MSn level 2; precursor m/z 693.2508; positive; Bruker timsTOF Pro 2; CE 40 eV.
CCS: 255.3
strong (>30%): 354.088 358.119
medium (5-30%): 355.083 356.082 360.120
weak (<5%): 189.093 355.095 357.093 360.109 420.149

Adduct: [2M+Na]+
Formula: C16H21N3O3S
Smiles: CCc1cccc(S(=O)(=O)Nc2ccnn2C2CCCOC2)c1
